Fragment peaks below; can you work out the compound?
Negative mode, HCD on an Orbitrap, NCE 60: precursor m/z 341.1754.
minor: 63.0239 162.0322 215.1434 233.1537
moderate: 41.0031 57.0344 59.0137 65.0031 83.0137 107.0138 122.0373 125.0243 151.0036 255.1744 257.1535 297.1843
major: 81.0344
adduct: [M-H]-
precursor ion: C21H25O4-
fragments: 125.0243 C6H5O3-, 122.0373 C7H6O2-, 81.0344 C5H5O-, 57.0344 C3H5O-, 41.0031 C2HO-
formula: C21H26O4
rdbe: 9
class: Organooxygen compounds / Carbonyl compounds
np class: Polyketides > Phloroglucinols
name: 9-phenyl-1-(2,4,6-trihydroxyphenyl)nonan-1-one
smiles: O=C(CCCCCCCCc1ccccc1)c1c(O)cc(O)cc1O
